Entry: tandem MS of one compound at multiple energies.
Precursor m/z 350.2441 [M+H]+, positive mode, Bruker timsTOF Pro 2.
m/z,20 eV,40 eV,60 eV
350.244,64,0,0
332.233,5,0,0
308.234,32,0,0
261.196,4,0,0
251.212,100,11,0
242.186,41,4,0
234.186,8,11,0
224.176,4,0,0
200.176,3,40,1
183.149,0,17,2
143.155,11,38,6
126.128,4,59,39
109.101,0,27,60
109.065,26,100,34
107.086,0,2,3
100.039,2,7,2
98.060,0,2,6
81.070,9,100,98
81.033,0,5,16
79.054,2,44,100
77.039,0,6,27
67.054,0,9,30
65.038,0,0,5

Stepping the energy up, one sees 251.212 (C15H27N2O+) lose its lead to 79.054 (C6H7+).
Q: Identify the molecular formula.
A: C19H31N3O3
Q: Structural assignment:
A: CC(=O)NCC(=O)NCC1CCC(CNC(=O)C2CC23CCC3)CC1
